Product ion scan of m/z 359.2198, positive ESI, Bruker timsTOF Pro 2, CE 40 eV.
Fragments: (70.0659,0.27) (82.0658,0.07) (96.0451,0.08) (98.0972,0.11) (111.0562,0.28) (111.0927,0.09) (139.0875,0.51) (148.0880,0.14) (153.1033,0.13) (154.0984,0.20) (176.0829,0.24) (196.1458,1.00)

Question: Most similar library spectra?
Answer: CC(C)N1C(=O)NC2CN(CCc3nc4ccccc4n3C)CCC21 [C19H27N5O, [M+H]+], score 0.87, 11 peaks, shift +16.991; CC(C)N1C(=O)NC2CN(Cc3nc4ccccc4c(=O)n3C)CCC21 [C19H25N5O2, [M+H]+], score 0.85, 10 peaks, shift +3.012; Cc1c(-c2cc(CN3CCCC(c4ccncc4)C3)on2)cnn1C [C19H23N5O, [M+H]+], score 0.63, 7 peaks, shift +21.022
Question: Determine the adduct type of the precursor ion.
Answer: [M+H]+
Question: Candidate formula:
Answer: C18H26N6O2
Question: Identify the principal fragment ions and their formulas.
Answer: 196.1458 C10H18N3O+; 176.0829 C9H10N3O+; 139.0875 C7H11N2O+; 111.0562 C5H7N2O+; 70.0659 C4H8N+
Question: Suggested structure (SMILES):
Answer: Cc1c(-c2cc(CN3CCC4C(C3)NC(=O)N4C(C)C)on2)cnn1C
